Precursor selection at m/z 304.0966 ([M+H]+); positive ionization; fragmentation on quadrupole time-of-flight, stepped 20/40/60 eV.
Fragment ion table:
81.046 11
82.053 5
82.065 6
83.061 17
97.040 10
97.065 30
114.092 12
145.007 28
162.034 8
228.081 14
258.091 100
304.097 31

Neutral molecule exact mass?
303.0889
Ion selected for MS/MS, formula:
C11H18N3O5S+
Any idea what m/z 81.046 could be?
C4H5N2+
Elemental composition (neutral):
C11H17N3O5S
Which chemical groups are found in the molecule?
carboxylic acid, sulfonamide, pyrazole
Resolved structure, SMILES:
Cn1nccc1S(=O)(=O)NC(C(=O)O)C1CCOCC1
Compound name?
2-(1-methyl-1H-pyrazole-5-sulfonamido)-2-(oxan-4-yl)acetic acid
